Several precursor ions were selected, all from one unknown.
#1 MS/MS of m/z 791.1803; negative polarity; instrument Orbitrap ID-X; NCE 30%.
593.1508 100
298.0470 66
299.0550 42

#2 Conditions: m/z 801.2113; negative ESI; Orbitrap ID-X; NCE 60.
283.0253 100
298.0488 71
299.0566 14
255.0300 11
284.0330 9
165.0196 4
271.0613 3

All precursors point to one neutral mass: 756.2109 from 791.1803 as [M+Cl]-; 756.2131 from 801.2113 as [M+HCOO]-.
Which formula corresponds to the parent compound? C33H40O20. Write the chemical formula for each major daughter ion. from the [M+HCOO]- precursor, 299.0566 C16H11O6-, 298.0488 C16H10O6-. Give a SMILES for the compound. O1C(CO)C(O)C(O)C(O)C1Oc1ccc(-c2oc3cc(OC)cc(O)c3c(=O)c2OC2OC(CO)C(O)C(O)C2OC2OCC(O)(CO)C2O)cc1. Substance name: Complanatoside b. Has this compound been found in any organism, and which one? Astragalus complanatus.
